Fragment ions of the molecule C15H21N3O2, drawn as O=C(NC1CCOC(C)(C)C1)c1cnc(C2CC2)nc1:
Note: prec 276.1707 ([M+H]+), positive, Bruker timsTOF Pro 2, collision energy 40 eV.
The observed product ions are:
pic 164.0825 / 100; pic 202.0980 / 64; pic 149.0716 / 50; pic 137.0716 / 41; pic 121.0763 / 40; pic 190.0982 / 36; pic 147.0556 / 31; pic 123.0559 / 29
CCS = 176.7
